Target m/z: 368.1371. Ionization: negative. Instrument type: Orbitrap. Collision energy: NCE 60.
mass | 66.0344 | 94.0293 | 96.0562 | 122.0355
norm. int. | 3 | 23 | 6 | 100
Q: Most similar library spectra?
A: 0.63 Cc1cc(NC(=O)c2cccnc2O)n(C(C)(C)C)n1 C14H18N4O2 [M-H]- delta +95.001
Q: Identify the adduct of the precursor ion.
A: [M+HCOO]-
Q: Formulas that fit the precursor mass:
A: C11H22ClF4N3O (+0.4 ppm), C17H17N5O2 (+2.1 ppm), C9H21F4N5OS (-4.3 ppm), C12H18ClN9 (+4.7 ppm); 19 CHNOPSFCl formulas within 5 ppm
Q: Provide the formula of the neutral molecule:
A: C17H17N5O2
Q: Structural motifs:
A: urea; benzene ring; pyridine; pyrazole
Q: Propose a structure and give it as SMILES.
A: c1cc(NC(=O)Nc2[nH]ncc2C)ccc1Cn1ccccc1=O
